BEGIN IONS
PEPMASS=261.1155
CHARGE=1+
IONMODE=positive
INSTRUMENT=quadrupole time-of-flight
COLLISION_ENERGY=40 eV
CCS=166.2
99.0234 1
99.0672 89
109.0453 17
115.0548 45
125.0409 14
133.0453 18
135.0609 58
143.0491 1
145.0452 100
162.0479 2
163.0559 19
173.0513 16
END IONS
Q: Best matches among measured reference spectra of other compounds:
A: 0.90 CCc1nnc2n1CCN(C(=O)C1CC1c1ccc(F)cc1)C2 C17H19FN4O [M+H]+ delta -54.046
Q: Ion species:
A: [M+H]+
Q: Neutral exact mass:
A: 260.1073
Q: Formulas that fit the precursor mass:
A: C13H13FN4O (+3.4 ppm), C12H18ClFN2O (-3.6 ppm), C8H19F2N2O3P (-7.4 ppm), C12H17FO5 (+8.5 ppm), C10H19F3O2S (+9.4 ppm); 19 CHNOPSFCl formulas within 10 ppm
Q: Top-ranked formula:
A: C13H13FN4O
Q: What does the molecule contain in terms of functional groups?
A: amide, benzene ring, aryl fluoride
Q: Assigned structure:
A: Cn1cnnc1NC(=O)C1CC1c1ccc(F)cc1
